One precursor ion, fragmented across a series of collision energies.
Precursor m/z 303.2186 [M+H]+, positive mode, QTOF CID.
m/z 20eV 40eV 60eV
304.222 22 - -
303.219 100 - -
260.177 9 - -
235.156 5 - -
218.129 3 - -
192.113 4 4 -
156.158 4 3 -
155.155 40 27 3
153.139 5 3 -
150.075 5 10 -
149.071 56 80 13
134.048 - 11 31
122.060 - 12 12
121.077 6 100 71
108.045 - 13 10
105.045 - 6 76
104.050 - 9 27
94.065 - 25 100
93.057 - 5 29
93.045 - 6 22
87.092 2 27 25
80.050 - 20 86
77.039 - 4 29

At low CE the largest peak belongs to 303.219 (C17H27N4O+); by high CE, 94.065 (C6H8N+) is largest.
Q: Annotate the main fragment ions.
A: 155.155 C9H19N2+; 149.071 C8H9N2O+; 134.048 C7H6N2O+; 122.060 C7H8NO+; 121.077 C7H9N2+; 108.045 C6H6NO+; 105.045 C6H5N2+; 104.050 C7H6N+
Q: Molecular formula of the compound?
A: C17H26N4O
Q: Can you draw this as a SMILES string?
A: Cn1cc(C2CC2C(=O)N2CCN(C3CCCC3)CC2)cn1
